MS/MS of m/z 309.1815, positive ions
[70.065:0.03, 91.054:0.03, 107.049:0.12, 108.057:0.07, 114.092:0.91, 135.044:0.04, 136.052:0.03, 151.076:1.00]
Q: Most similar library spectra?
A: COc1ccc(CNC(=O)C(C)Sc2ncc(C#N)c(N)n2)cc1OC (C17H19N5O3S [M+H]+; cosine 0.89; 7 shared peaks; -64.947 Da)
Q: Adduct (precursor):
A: [M+H]+
Q: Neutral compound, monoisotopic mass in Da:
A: 308.1736
Q: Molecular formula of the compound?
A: C16H24N2O4
Q: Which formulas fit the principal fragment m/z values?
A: 151.076 C9H11O2+, 114.092 C6H12NO+, 107.049 C7H7O+
Q: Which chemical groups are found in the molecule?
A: amide; methoxy; tertiary amine; benzene ring; morpholine
Q: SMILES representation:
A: COc1ccc(CNC(=O)C(C)N2CCOCC2)cc1OC
Q: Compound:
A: N-[(3,4-dimethoxyphenyl)methyl]-2-(morpholin-4-yl)propanamide
Q: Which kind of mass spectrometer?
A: Bruker timsTOF Pro 2
Q: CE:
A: 40 eV
Q: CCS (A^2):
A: 179.5
